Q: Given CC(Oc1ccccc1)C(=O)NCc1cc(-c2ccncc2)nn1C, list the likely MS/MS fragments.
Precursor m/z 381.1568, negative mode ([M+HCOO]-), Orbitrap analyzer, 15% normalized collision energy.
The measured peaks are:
44.9977 [16]
73.0289 [6]
158.0719 [2]
263.1293 [19]
335.1506 [100]
